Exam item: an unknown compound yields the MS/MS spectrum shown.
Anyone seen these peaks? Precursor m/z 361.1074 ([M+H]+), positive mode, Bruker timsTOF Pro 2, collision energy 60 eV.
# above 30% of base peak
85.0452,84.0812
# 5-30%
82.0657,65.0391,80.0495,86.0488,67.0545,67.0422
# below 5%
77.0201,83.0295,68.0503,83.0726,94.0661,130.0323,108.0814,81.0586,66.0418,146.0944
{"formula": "C12H22F2N2O4S2", "smiles": "CN(C)S(=O)(=O)C1CCCN(S(=O)(=O)CC2CC(F)(F)C2)C1", "name": "1-[(3,3-difluorocyclobutyl)methanesulfonyl]-N,N-dimethylpiperidine-3-sulfonamide"}
